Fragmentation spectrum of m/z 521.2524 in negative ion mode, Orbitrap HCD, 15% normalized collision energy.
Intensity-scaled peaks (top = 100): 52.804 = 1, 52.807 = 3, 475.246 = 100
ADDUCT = [M+HCOO]-
NEUTRAL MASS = 476.2536
FORMULA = C26H32N6O3
FRAGMENTS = 475.246 C26H31N6O3-
NEUTRAL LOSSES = CH2O2 (formic acid from the adduct) to 475.246
SMILES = C(=O)(Nc1ccc(N2CCN(C(=O)C3CC3)CC2)nc1)c1ccc(N2CCCC(C(N)=O)C2)cc1
